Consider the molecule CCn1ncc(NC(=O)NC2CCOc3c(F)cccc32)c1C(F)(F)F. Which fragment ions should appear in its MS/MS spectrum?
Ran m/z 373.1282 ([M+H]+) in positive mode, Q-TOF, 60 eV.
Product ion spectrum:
77.039	24
97.045	3
102.015	2
102.047	3
103.054	100
107.035	3
123.061	50
131.049	4
132.037	12
133.045	3
135.031	9
135.067	4
151.056	17
158.016	51
163.062	4
178.022	2
186.048	8
CCS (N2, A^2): 177.2
